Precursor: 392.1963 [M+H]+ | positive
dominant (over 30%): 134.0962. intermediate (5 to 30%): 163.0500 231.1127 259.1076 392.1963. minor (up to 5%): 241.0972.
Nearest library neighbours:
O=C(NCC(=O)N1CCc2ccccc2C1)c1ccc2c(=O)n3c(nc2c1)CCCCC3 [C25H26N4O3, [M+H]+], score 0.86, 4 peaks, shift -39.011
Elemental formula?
C23H25N3O3
Output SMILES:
O=C(CCCCCn1c(=O)[nH]c2ccccc2c1=O)N1CCc2ccccc2C1
Instrument:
Orbitrap ID-X
CE:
NCE 30
